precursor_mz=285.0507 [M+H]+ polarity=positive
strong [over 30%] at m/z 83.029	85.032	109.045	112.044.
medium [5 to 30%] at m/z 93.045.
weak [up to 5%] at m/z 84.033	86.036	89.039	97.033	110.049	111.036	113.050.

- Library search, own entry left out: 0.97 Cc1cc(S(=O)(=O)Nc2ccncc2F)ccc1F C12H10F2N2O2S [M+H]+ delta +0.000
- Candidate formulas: C12H10F2N2O2S (+1.1 ppm), C17H13ClS (+2.7 ppm), C11H9FN2O6 (-3.7 ppm), C13H11F2O3P (+7.2 ppm); 50 CHNOPSFCl formulas within 10 ppm
- Which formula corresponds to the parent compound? C12H10F2N2O2S
- What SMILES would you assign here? Cc1cc(F)cc(S(=O)(=O)Nc2ccncc2F)c1
- Which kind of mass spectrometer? Bruker timsTOF Pro 2
- Which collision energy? 60 eV
- CCS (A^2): 163.8
